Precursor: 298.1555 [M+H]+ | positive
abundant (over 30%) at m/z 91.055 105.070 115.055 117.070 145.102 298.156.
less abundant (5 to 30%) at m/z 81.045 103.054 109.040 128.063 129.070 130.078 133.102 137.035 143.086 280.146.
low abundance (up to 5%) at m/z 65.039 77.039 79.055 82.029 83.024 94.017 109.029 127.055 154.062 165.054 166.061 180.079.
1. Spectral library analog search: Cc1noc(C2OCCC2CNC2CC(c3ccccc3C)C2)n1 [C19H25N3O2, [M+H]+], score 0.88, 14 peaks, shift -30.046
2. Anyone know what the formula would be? C17H19N3O2
3. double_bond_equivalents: 10
4. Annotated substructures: amide; methoxy; benzene ring
5. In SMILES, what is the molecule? CCC1c2ccccc2CCN1C(=O)c1ccc(OC)nn1
6. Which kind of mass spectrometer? Bruker timsTOF Pro 2
7. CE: stepped 20/40/60 eV
8. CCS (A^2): 170.3
